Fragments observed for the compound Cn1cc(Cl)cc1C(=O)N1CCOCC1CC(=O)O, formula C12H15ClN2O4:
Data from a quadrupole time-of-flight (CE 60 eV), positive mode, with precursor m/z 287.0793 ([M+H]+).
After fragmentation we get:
[
72.984 (6)
78.034 (39) (C5H4N+)
79.041 (16) (C5H5N+)
87.000 (64)
111.996 (5) (C5H3ClN+)
114.011 (66) (C5H5ClN+)
142.006 (100) (C6H5ClNO+)
]
CCS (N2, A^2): 223.7
